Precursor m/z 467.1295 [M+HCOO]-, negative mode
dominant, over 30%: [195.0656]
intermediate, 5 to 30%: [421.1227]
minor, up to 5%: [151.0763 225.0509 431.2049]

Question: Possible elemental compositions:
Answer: C19H22N2O9 (-2.9 ppm), C25H20F2O4 (-4.0 ppm), C12H22ClF3N6O5 (+4.9 ppm); 111 CHNOPSFCl formulas within 5 ppm
Question: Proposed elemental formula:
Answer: C19H22N2O9
Question: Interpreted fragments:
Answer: 421.1227 C19H21N2O9-, 195.0656 C10H11O4-
Question: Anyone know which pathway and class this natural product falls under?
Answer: Carbohydrates / Nucleosides / Pyrimidine nucleos(t)ides
Question: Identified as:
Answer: kipukasin E
Question: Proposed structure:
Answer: COc1cc(C)c(C(=O)OC2C(O)C(CO)OC2n2ccc(=O)[nH]c2=O)c(OC)c1
Question: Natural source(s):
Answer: Aspergillus versicolor
Question: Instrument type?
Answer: Orbitrap ID-X
Question: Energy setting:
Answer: NCE 15%
